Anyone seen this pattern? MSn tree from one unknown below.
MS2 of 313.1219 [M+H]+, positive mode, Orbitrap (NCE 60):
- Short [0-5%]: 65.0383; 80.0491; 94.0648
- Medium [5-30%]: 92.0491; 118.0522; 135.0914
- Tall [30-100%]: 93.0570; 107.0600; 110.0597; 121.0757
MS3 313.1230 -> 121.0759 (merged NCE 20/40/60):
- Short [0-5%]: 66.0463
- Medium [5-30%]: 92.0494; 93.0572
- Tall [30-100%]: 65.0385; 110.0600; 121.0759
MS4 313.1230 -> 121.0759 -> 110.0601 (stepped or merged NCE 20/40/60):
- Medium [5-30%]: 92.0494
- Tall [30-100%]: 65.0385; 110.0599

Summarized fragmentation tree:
C15H17N6S+ -(C8H8N4S)-> C7H9N2+
Question: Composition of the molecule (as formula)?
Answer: C15H16N6S
Question: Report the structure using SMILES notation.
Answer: c1ccc(-n2nnnc2SCCNCc2ccccn2)cc1
